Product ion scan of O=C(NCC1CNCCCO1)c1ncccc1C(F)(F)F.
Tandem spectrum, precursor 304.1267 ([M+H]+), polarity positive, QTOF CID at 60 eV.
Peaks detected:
strong (>30%): 146.022 [C6H3F3N+]
medium (5-30%): 126.016 70.066 [C4H8N+] 94.066 96.082 [C6H10N+]
weak (<5%): 114.092 [C6H12NO+] 68.050 [C4H6N+] 148.038 [C6H5F3N+] 174.017 [C7H3F3NO+] 84.081 [C5H10N+] 80.050
